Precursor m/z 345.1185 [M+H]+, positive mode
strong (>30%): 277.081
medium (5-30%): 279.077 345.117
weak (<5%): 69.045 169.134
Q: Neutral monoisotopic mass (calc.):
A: 344.1107
Q: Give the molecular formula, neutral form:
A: C17H17FN4OS
Q: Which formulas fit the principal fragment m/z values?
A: 277.081 C14H14FN2OS+
Q: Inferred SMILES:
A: Cc1nc(Cc2ccc(F)cc2)sc1C(=O)NCCn1ccnc1
Q: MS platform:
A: Bruker timsTOF Pro 2
Q: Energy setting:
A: 20 eV
Q: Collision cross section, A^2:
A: 189.4
